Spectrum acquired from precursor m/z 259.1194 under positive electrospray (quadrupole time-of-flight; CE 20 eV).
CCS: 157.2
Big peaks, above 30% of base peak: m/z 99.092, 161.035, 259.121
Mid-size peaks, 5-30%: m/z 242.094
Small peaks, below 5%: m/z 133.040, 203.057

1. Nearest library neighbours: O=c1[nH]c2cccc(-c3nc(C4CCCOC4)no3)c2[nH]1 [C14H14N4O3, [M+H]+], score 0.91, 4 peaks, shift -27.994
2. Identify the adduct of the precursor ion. [M+H]+
3. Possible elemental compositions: C13H14N4O2 (+1.7 ppm), C13H22OS2 (+3.5 ppm), C10H18ClF3N2 (+4.1 ppm), C8H15ClN8 (+5.0 ppm), C8H20FN2O4P (-9.1 ppm); 17 CHNOPSFCl formulas within 10 ppm
4. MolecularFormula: C13H14N4O2
5. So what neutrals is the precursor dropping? H3N (ammonia) to 242.094; C4H8 (butene) to 203.057
6. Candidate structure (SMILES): n1c(CC(C)C)noc1-c1cccc2[nH]c(=O)[nH]c12
